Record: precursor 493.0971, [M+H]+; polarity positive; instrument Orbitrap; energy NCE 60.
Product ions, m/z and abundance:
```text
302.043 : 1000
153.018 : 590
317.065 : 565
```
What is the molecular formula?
C22H20O13
Losses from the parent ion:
C6H8O6 (an anhydro-hexuronic acid) to 317.065
Class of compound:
Flavonoids / Flavonoid glycosides
What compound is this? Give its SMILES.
c1cc(-c2oc3cc(O)cc(O)c3c(=O)c2OC2OC(C(=O)O)C(O)C(O)C2O)cc(OC)c1O
Compound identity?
Isorhamnetin 3-glucuronide
